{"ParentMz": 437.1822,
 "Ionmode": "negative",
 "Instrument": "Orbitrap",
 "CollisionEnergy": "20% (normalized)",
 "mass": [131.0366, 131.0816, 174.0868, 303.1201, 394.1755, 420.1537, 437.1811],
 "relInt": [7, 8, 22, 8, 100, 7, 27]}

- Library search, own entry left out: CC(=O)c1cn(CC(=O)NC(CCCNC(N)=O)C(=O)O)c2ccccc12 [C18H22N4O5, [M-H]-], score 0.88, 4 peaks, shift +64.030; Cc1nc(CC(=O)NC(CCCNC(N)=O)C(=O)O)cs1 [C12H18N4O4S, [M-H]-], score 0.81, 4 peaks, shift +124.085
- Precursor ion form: [M-H]-
- Calc. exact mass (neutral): 438.1903
- Elemental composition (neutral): C23H26N4O5
- Annotated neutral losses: H3N (ammonia) to 420.1537, CHNO (isocyanic acid) to 394.1755
- Putative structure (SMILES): NC(=O)NCCCC(NC(=O)Cn1ccc2cc(OCc3ccccc3)ccc21)C(=O)O
- Name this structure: EiM08-11065
